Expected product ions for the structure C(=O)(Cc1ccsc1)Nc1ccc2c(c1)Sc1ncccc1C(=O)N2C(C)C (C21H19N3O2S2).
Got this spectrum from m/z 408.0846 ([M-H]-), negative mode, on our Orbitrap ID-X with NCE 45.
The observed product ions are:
41.998;18% (CNO-)
97.011;4% (C5H5S-)
122.991;15% (C6H3OS-)
199.034;3% (C11H7N2S-)
207.043;3%
241.031;18%
242.039;3% (C12H8N3OS-)
250.098;18% (C15H12N3O-)
251.107;3%
268.018;100% (C13H6N3O2S-)
284.086;21% (C15H14N3OS-)
408.086;16% (C21H18N3O2S2-)
